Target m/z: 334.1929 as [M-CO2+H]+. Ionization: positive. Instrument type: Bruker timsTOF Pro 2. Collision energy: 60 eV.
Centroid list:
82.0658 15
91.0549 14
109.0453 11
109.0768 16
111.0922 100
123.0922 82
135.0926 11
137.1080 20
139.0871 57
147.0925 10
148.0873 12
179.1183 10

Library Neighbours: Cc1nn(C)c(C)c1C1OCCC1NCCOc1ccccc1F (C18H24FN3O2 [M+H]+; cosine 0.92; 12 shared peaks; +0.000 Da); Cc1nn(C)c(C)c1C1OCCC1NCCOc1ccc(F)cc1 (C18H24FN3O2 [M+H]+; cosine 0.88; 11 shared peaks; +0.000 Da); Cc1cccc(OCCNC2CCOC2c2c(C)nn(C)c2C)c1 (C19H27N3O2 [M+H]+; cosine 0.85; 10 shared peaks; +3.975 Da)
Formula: C22H23N3O3
Precursor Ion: C21H24N3O+
Smiles: Cn1cccc1CNC(=O)C1CCCN1C(=O)c1ccc2ccccc2c1O
